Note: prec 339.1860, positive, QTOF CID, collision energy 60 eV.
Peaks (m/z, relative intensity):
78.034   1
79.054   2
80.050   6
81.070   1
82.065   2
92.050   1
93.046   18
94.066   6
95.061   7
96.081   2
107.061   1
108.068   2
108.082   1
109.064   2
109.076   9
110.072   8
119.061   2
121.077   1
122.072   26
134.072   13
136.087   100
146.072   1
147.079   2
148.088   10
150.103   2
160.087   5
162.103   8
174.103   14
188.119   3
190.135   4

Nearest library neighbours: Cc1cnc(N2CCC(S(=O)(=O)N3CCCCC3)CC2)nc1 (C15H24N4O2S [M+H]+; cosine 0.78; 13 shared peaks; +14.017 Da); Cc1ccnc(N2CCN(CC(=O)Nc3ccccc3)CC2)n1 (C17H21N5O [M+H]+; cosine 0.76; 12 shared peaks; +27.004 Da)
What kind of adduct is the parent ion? [M+H]+
Neutral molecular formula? C16H26N4O2S
Formula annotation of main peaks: 174.103 C10H12N3+, 162.103 C9H12N3+, 148.088 C8H10N3+, 136.087 C7H10N3+, 134.072 C7H8N3+, 122.072 C6H8N3+, 110.072 C5H8N3+, 93.046 C5H5N2+
Translate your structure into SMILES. N(C1CCC1)(C1CCCN(c2nccc(C)n2)CC1)S(C)(=O)=O
